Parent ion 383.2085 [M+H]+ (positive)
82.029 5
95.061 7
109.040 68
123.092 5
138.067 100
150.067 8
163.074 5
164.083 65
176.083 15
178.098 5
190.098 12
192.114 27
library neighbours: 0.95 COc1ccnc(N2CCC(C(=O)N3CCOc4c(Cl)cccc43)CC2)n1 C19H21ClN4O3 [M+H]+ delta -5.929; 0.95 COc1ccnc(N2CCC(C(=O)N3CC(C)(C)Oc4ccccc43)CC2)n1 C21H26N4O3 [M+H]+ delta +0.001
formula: C21H26N4O3
precursor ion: C21H27N4O3+
smiles: CCC1CN(C(=O)C2CCN(c3nccc(OC)n3)CC2)c2ccccc2O1
name: 2-ethyl-4-[1-(4-methoxypyrimidin-2-yl)piperidine-4-carbonyl]-3,4-dihydro-2H-1,4-benzoxazine
instrument: Bruker timsTOF Pro 2
collision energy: 60 eV
ccs: 192.3
